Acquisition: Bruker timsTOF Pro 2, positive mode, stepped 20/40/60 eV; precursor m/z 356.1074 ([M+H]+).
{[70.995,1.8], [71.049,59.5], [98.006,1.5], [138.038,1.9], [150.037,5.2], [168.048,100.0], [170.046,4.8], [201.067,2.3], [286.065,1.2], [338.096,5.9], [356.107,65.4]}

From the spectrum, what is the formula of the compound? C18H17N3O3S
Which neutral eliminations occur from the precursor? H2O (water) to 338.096
Elucidated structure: c1cnc(Oc2cccc(OCc3csc(C4CCCO4)n3)c2)nc1
